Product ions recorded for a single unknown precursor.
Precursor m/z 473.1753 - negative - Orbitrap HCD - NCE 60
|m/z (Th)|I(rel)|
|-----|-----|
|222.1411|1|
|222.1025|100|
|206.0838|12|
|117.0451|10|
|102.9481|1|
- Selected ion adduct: [M+Cl]-
- Monoisotopic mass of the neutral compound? 438.2056
- What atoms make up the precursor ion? C27H26ClN4O2-
- Peak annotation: 117.0451 C7H5N2-
- Write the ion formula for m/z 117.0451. C7H5N2-
- Mass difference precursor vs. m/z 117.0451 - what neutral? C20H21ClN2O2
- Anyone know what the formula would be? C27H26N4O2
- rdbe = 17
- What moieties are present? amide, methoxy, benzene ring, indole, imidazole
- SMILES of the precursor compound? COCCn1cc(CC(=O)NC(c2ccccc2)c2nc3ccccc3[nH]2)c2ccccc21
